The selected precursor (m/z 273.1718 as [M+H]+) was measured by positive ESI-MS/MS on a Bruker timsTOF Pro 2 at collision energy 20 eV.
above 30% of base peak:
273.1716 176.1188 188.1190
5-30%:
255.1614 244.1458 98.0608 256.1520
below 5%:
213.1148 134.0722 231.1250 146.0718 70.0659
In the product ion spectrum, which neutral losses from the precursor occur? H2O (water) to 255.1614. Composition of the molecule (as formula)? C15H20N4O. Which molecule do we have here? N-[2-(propan-2-yl)-2H-indazol-5-yl]pyrrolidine-3-carboxamide. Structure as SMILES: CC(C)n1cc2cc(NC(=O)C3CCNC3)ccc2n1.
